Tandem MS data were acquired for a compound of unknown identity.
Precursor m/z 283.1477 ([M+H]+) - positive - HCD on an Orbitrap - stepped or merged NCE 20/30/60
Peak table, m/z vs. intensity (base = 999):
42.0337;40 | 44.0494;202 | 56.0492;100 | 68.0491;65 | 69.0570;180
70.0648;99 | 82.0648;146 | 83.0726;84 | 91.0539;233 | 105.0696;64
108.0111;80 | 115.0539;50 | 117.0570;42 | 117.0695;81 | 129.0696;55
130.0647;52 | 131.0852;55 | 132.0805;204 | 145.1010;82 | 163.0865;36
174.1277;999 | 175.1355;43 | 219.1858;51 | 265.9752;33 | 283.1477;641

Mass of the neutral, [M+H]+ basis: 283.1477 - 1.0073 = 282.1404 Da
Mass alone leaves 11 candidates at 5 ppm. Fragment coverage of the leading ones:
C12H16F2N6 -0.1 ppm, 96%
C14H22N2O2S +0.8 ppm, 99%
C11H23FN2O3S -3.3 ppm, 68%
C9H17F3N6O -4.1 ppm, 74%
Final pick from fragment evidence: C14H22N2O2S, at +0.8 ppm, RDBE 5.
MS2 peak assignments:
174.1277 C12H16N+, loss of C2H7NO2S
91.0539 C7H7+, loss of C7H16N2O2S; benzyl/tropylium
82.0648 C5H8N+, loss of C9H15NO2S
69.0570 C4H7N+, loss of C10H16NO2S
44.0494 C2H6N+, loss of C12H17NO2S
Cleaved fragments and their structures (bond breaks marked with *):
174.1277 *N1CCC(Cc2ccccc2)CC1
91.0539 *Cc1ccccc1
82.0648 *C1CCN(*)CC1
Annotation: CN(C)S(=O)(=O)N1CCC(Cc2ccccc2)CC1, C14H22N2O2S
